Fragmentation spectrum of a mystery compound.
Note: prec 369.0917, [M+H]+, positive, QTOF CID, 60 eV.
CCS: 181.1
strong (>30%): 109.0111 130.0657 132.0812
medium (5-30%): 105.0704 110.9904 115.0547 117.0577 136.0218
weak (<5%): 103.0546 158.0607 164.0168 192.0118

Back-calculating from [M+H]+, 369.0917 - 1.0073 yields a neutral mass of 368.0844 Da.
Formula: C19H16N2O4S, +3.7 ppm, RDBE 13 (one of 153 candidates at 10 ppm).
Main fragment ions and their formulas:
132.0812 C9H10N+, loss of C10H7NO4S
130.0657 C9H8N+, loss of C10H9NO4S
117.0577 C8H7N+, loss of C11H10NO4S
115.0547 C9H7+, loss of C10H10N2O4S
105.0704 C8H9+, loss of C11H8N2O4S
Give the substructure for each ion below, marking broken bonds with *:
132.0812 *C1Cc2ccccc2CN1*
130.0657 *C1Cc2ccccc2CN1*
105.0704 *Cc1ccccc1C*
Record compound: 2-{2-[2-(thiophen-2-yl)-1,3-oxazol-4-yl]acetyl}-1,2,3,4-tetrahydroisoquinoline-3-carboxylic acid [C19H16N2O4S] c1cccc2c1CN(C(=O)Cc1coc(-c3cccs3)n1)C(C(=O)O)C2
Chiral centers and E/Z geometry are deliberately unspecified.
